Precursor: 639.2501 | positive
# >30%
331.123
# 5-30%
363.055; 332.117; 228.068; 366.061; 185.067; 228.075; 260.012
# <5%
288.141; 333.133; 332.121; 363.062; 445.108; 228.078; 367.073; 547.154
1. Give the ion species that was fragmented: [2M+Na]+
2. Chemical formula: C14H20N4O2S
3. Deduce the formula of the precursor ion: C28H40N8NaO4S2+
4. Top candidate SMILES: O=C(NCCC(=O)Nc1ccc(C)cn1)N1CCSCC1
5. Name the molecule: N-(5-methylpyridin-2-yl)-3-[(thiomorpholine-4-carbonyl)amino]propanamide
6. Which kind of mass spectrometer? Bruker timsTOF Pro 2
7. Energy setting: 40 eV
